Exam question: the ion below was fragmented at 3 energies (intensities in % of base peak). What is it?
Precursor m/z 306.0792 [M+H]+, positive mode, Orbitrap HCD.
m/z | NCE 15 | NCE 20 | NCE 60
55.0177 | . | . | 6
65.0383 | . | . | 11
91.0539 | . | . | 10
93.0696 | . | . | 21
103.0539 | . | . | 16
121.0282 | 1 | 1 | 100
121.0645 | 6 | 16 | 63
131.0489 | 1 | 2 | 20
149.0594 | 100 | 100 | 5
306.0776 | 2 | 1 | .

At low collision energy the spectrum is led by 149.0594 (C9H9O2+); at high energy, 121.0282 (C7H5O2+) takes over.
1. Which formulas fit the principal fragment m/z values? 149.0594 C9H9O2+, 131.0489 C9H7O+, 121.0645 C8H9O+, 121.0282 C7H5O2+, 103.0539 C8H7+, 93.0696 C7H9+, 91.0539 C7H7+, 65.0383 C5H5+
2. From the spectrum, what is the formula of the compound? C15H15NO4S
3. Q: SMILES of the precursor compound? CCOc1ccccc1C(=O)Nc1ccsc1C(=O)OC
